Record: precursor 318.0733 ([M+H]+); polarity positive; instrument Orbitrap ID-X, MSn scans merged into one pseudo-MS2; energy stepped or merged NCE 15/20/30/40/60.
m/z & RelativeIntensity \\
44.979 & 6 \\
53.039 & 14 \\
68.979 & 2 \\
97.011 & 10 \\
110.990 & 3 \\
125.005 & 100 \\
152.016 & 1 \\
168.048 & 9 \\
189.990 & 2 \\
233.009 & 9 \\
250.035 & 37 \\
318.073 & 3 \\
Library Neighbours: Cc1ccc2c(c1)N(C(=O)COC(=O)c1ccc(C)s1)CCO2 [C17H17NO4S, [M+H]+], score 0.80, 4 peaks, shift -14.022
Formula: C15H15N3OS2
Smiles: Cc1csc(C(=O)NCC(c2ccsc2)n2cccn2)c1
